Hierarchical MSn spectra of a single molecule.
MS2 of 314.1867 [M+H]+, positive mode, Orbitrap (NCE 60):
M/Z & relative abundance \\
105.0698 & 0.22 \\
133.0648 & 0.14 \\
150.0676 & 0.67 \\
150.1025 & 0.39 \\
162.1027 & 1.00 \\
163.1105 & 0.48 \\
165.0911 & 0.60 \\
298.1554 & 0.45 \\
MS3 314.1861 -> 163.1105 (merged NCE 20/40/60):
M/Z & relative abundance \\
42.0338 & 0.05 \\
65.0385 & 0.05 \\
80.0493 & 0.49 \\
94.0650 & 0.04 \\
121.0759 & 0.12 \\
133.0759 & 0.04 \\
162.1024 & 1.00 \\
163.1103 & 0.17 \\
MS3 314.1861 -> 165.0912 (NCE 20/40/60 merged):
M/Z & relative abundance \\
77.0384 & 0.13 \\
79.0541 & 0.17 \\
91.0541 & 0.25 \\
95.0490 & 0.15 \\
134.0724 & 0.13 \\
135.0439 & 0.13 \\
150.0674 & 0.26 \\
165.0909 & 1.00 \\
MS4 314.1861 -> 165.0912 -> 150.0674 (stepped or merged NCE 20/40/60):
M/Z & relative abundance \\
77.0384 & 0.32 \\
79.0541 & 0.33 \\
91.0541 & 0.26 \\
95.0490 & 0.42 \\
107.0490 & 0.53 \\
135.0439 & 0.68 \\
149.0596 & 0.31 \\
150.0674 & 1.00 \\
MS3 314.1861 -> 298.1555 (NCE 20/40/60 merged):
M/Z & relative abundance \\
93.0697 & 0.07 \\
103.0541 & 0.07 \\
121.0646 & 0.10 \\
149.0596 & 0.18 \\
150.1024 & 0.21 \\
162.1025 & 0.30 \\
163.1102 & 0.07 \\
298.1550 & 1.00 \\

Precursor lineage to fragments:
C18H24N3O2+ -(C9H11O2)-> C9H13N3+
C18H24N3O2+ -(C8H11N3)-> C10H13O2+ -(CH3)-> C9H10O2+
C18H24N3O2+ -(CH4)-> C17H20N3O2+
- Write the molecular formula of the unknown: C18H23N3O2
- So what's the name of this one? N-[2-(3,4-dimethoxyphenyl)ethyl]-2-methyl-5H,6H,7H-cyclopenta[d]pyrimidin-4-amine
- Assigned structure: COc1ccc(CCNc2nc(C)nc3c2CCC3)cc1OC
